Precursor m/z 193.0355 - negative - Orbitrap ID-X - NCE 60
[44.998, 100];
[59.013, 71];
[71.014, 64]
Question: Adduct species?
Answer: [M-H]-
Question: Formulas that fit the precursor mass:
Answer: C6H10O7 (+0.6 ppm), C7H9ClF2N2 (+2.8 ppm), C7H14O2S2 (-3.8 ppm)
Question: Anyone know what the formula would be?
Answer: C6H10O7
Question: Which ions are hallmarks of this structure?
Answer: 59.013 = acetate or sugar cross-ring ion
Question: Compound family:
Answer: Carbohydrates and carbohydrate conjugates
Question: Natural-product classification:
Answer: Carbohydrates; Saccharides; Monosaccharides
Question: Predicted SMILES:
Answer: C(=O)(O)C(O)C(O)C(O)C(O)C=O
Question: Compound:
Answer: (2S,3S,4S,5S)-2,3,4,5-tetrahydroxy-6-oxohexanoic acid
Question: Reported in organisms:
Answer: Homo sapiens
